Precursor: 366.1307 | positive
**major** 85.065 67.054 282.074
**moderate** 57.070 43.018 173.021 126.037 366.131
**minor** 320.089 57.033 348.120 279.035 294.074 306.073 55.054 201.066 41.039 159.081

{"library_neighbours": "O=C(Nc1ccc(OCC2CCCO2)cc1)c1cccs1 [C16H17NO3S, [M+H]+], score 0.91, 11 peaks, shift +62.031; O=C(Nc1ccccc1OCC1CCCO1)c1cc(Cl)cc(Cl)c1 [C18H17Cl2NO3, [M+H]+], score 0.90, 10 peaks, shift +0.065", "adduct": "[M+H]+", "formula": "C19H18F3NO3", "diagnostic_ions": "57.070 = butyl cation", "rdbe": "10", "smiles": "O=C(Nc1ccc(OCC2CCCO2)cc1)c1cccc(C(F)(F)F)c1", "name": "N-[4-(tetrahydro-2-furanylmethoxy)phenyl]-3-(trifluoromethyl)benzamide", "instrument": "Orbitrap ID-X", "collision_energy": "NCE 30%"}
